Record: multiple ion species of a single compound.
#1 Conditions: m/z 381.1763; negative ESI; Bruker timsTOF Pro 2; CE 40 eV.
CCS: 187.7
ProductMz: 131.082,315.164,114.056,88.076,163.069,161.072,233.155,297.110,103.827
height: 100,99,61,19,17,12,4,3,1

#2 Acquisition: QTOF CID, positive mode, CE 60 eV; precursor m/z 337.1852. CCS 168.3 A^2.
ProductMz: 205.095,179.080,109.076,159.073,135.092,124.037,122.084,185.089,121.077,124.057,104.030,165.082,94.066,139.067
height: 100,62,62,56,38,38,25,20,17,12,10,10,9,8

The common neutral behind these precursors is 336.1781 from 381.1763 as [M+HCOO]-, 336.1779 from 337.1852 as [M+H]+.
Formula	C14H23F3N4O2
Fragments	from the [M+H]+ precursor, 205.095 C9H12F3N2+, 179.080 C7H10F3N2+, 159.073 C7H9F2N2+, 122.084 C7H10N2+, 109.076 C6H9N2+
Smiles	C(C)(C)(O)CNC(=O)NC(C)c1c(C)nn(CC(F)(F)F)c1C
